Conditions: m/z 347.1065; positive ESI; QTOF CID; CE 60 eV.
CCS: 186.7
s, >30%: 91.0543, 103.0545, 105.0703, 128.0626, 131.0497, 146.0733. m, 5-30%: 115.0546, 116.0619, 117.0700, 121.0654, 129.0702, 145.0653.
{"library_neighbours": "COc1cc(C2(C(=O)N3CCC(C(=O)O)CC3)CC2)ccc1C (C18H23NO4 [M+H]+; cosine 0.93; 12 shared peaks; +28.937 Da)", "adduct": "[M+H]+", "neutral_mass": "346.0987", "candidate_formulas": "C11H24Cl2N4O2S (-1.4 ppm), C17H18N2O4S (+1.4 ppm), C10H15F5N6S (-2.0 ppm), C20H15ClN4 (+2.0 ppm); 94 CHNOPSFCl formulas within 10 ppm", "formula": "C17H18N2O4S", "fragments": "146.0733 C10H10O+, 145.0653 C10H9O+, 131.0497 C9H7O+, 128.0626 C10H8+, 121.0654 C8H9O+, 105.0703 C8H9+, 103.0545 C8H7+, 91.0543 C7H7+", "smiles": "O(C)c1cc(C2(C(=O)NCc3nc(C(=O)O)cs3)CC2)ccc1C"}
